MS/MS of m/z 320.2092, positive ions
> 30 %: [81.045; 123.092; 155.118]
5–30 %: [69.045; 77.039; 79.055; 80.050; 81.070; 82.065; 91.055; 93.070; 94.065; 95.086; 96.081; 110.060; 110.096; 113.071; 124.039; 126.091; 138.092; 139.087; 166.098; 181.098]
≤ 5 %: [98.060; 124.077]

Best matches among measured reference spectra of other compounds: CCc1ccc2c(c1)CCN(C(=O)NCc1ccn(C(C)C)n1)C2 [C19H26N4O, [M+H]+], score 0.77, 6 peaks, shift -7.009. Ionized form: [M+H]+. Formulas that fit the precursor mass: C14H30N3O3P (-1.7 ppm), C16H25N5O2 (+3.4 ppm), C13H29N5O2S (-7.1 ppm), C11H25F4N5O (+7.5 ppm); 12 CHNOPSFCl formulas within 10 ppm. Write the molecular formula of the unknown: C16H25N5O2. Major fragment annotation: 155.118 C8H15N2O+, 139.087 C7H11N2O+, 123.092 C7H11N2+, 96.081 C6H10N+, 81.045 C4H5N2+. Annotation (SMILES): CC(CNC(=O)N1CCC2(CC1)CNC(=O)C2)Cn1cccn1. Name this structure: N-[2-methyl-3-(1H-pyrazol-1-yl)propyl]-3-oxo-2,8-diazaspiro[4.5]decane-8-carboxamide. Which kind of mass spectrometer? Bruker timsTOF Pro 2. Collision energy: 60 eV.
